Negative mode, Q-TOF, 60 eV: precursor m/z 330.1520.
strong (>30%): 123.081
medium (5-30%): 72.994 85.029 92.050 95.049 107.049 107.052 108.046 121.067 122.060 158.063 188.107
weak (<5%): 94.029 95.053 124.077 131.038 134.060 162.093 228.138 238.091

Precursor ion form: [M-H]-
Deduce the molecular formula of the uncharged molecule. C16H23F2NO4
Which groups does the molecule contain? carboxylic acid; amide; piperidine
Substance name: (2R,5S)-5-{1-[1-(1,1-difluoroethyl)cyclopropanecarbonyl]piperidin-4-yl}oxolane-2-carboxylic acid
Canonical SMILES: CC(F)(F)C1(C(=O)N2CCC(C3CCC(C(=O)O)O3)CC2)CC1
